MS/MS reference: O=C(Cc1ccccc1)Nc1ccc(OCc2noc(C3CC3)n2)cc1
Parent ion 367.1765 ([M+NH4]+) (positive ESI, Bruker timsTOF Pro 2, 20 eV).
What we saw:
| Product m/z | rel. int. | Annotation |
| ---: | ---: | ---: |
| 282.1261 | 100 | C16H16N3O2+ |
| 350.1508 | 83 | C20H20N3O3+ |
| 241.0968 | 19 |  |
| 232.1080 | 16 | C12H14N3O2+ |
| 164.0821 | 11 | C8H10N3O+ |
| 283.1236 | 5 |  |
| 124.0645 | 4 | C6H8N2O+ |
| 283.1145 | 3 |  |
| 147.0551 | 3 | C8H7N2O+ |
| 165.0682 | 3 |  |
Ion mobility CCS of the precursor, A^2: 268.8
